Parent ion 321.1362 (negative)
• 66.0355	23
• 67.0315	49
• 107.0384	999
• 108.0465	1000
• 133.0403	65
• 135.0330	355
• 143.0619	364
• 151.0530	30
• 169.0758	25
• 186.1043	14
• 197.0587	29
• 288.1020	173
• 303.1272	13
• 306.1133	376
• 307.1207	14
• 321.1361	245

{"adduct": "[M-H]-", "formula": "C18H18N4O2", "groups": "amide, benzene ring, pyridine, imidazole", "smiles": "c1(=O)[nH]c(C)ccc1C(=O)NC(C)c1cccc(-n2ccnc2)c1", "instrument": "Bruker timsTOF Pro 2", "collision_energy": "40 eV", "ccs": "183.6"}
